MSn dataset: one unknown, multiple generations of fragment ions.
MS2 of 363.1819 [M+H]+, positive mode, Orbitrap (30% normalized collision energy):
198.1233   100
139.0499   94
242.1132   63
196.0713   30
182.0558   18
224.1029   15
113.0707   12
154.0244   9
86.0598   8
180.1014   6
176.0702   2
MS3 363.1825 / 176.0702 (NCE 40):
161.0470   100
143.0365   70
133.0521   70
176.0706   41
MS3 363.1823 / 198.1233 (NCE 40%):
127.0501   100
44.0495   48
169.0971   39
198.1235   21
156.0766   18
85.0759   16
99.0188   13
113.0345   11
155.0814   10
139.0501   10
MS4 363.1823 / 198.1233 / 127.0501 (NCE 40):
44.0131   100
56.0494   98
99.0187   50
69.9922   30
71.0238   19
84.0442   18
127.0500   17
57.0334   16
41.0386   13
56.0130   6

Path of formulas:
C18H24FN4O3+, minus C9H8FNO gives C9H16N3O2+, minus C4H9N gives C5H7N2O2+
{"formula": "C18H23FN4O3", "smiles": "CCc1ccc(NC(=O)N2CCC3(C2)NC(=O)N(C(C)C)C3=O)cc1F"}
